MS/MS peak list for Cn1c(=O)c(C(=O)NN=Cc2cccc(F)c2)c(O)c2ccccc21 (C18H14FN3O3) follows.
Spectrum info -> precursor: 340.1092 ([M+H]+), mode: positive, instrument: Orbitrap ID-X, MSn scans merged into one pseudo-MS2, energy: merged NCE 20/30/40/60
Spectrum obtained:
- Abundant [30-100%]: 57.070 106.065 109.045 134.060 139.066 202.050 340.107
- Less abundant [5-30%]: 43.029 75.023 113.040 123.035
